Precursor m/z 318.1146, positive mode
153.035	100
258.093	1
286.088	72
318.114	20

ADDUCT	[M+H]+
NEUTRAL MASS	317.1063
FORMULA	C17H16FNO4
NEUTRAL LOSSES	CH4O (methanol) to 286.088
SMILES	COC(=O)c1cc(C)cc(NC(=O)c2cc(F)ccc2OC)c1
NAME	methyl 3-(5-fluoro-2-methoxybenzamido)-5-methylbenzoate
INSTRUMENT	Bruker timsTOF Pro 2
COLLISION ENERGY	20 eV
CCS	177.6
